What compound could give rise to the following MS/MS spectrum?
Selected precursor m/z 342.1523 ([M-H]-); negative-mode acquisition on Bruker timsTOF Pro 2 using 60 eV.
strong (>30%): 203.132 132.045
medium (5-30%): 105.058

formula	C20H25NO2S
name	2,2-dimethyl-N-[3-(phenylmethanesulfinylmethyl)phenyl]butanamide
smiles	C(=O)(Nc1cccc(CS(=O)Cc2ccccc2)c1)C(C)(C)CC
